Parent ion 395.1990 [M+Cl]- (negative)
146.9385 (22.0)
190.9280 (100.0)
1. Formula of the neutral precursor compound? C22H32O4
2. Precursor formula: C22H32ClO4-
3. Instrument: Orbitrap ID-X
4. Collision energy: 20% (normalized)
